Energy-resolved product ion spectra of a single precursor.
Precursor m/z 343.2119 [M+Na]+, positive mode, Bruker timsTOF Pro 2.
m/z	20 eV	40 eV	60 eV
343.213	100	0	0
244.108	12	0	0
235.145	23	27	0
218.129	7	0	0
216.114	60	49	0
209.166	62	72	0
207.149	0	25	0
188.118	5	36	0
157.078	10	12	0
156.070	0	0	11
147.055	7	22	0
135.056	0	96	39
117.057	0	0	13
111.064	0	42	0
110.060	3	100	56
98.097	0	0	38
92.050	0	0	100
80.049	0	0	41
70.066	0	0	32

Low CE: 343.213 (C17H28N4NaO2+) most intense. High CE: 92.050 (C6H6N+) most intense.
Peak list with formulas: 244.108 C13H14N3O2+; 216.114 C12H14N3O+; 207.149 C12H19N2O+; 188.118 C11H14N3+; 157.078 C10H9N2+; 147.055 C8H7N2O+; 135.056 C7H7N2O+; 110.060 C6H8NO+. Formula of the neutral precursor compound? C17H28N4O2. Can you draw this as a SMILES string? CC1CN(C(=O)Cc2ccn(C(C)C)n2)CC1N1CCOCC1.
